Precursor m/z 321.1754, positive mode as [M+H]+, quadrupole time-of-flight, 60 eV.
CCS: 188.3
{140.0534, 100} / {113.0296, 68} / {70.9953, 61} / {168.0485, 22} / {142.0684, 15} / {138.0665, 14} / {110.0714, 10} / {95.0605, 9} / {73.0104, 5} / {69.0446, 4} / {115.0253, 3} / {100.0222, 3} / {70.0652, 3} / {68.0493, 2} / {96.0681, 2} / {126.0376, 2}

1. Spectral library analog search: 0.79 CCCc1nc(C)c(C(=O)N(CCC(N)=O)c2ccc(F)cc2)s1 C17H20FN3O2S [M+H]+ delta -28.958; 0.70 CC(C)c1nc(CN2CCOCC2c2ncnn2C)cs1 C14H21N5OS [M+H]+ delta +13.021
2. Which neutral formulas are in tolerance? C15H29ClN2OS (-2.5 ppm), C16H24N4OS (+3.3 ppm), C13H28N4OS2 (-7.3 ppm), C15H28O5S (+7.4 ppm), C20H26ClF (-8.1 ppm); 27 CHNOPSFCl formulas within 10 ppm
3. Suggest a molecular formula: C16H24N4OS
4. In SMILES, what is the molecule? CCCc1nc(C)c(C(=O)Nc2c(C)nn(C(C)C)c2C)s1
